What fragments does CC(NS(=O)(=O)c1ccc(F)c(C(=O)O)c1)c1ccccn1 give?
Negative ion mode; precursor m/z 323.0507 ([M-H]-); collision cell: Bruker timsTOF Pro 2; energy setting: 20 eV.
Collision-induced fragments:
# large [30-100%]
279.062,174.003
# medium [5-30%]
259.054
